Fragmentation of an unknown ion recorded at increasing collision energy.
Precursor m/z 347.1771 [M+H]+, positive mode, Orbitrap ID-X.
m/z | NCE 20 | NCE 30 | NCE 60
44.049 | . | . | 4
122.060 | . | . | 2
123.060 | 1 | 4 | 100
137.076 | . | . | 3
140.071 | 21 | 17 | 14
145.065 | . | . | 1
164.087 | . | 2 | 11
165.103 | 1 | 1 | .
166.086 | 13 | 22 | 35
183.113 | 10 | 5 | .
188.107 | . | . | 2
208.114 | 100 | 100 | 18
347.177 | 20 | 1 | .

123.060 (C8H8F+) becomes the base peak at high energy, while 208.114 (C12H15FNO+) holds that role at low energy.
{"formula": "C19H23FN2O3", "smiles": "COc1cc(C)n(CCNC(=O)CCc2ccc(F)c(C)c2)c(=O)c1"}
